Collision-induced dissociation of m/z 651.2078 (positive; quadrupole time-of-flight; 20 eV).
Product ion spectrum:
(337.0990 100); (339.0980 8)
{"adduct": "[2M+Na]+", "formula": "C17H18N2O2S"}
